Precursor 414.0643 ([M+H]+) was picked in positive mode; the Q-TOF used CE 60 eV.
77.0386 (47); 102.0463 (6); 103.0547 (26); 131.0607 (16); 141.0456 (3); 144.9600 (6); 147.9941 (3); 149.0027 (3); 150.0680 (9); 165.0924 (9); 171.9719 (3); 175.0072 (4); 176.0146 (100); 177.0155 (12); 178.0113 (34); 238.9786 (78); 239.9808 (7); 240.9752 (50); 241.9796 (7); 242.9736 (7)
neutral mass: 413.0559
candidate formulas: C11H15ClF2N7O4P (-2.3 ppm), C18H13Cl2N7O (+2.8 ppm), C15H10F3N5O6 (-3.1 ppm), C17H13ClN7O2P (+3.2 ppm), C8H19Cl2F2N9S2 (+4.9 ppm); 237 CHNOPSFCl formulas within 10 ppm
formula: C18H13Cl2N7O
fragments: 238.9786 C10H5Cl2N2O+, 144.9600 C6H3Cl2+, 141.0456 C9H5N2+, 77.0386 C6H5+
smiles: O=C(NC(c1ccccc1)c1nn[nH]n1)c1ccn(-c2ccc(Cl)cc2Cl)n1
